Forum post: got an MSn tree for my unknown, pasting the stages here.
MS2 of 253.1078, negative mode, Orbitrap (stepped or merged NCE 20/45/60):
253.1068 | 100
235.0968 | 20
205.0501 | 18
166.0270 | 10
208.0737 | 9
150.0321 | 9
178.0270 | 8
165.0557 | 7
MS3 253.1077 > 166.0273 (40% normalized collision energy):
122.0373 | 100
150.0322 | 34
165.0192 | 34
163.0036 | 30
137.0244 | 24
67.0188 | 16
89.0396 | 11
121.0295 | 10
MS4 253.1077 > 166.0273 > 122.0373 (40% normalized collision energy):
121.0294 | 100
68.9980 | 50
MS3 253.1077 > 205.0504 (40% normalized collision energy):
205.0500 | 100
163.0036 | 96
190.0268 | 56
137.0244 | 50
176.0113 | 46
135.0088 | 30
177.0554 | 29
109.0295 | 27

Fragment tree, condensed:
C13H17O5- -(C5H11O)-> C8H6O4- -(CO2)-> C7H6O2-
C13H17O5- -(C2H8O)-> C11H9O4-
- Adduct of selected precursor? [M-H]-
- What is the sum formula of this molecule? C13H18O5
- Predicted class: Organic oxygen compounds > Organooxygen compounds > Carbonyl compounds
- Known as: Phomalone
- Output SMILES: CCCC(=O)c1c(OC)cc(O)c(CCO)c1O
